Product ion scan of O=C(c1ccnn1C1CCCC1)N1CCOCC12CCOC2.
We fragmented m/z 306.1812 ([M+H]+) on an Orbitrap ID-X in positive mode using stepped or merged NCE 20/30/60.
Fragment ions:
5-30% at m/z 55.0540, 83.0488, 94.0397, 113.0343, 138.0660, 306.1819.
30-100% at m/z 95.0237, 238.1190.
